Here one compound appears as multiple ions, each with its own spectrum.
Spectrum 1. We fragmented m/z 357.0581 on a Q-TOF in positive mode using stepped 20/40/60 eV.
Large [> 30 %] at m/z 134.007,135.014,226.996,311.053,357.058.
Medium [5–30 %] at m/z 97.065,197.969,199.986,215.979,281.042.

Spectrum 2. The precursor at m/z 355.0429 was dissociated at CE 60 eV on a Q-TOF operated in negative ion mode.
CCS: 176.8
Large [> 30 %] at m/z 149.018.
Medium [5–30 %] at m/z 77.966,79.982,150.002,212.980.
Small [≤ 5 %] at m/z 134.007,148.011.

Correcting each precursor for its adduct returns 356.0508 from 357.0581 as [M+H]+; 356.0502 from 355.0429 as [M-H]-.
FORMULA	C14H16N2O5S2
FRAGMENTS	from the [M-H]- precursor, 212.980 C7H5N2O2S2-; 134.007 C7H4NS-; 79.982 H2NO2S-; 77.966 NO2S-
SMILES	O=C(O)C1(CNS(=O)(=O)c2cnc3ccsc3c2)CCOCC1
